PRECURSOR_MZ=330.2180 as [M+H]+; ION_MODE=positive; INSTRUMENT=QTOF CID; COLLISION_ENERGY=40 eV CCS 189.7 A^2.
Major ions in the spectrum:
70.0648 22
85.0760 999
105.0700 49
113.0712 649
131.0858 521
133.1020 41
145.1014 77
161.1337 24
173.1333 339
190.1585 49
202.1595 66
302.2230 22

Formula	C19H27N3O2
Smiles	Cc1ccc(C2CCN(C(=O)CN3CCNC(=O)C3)C2(C)C)cc1
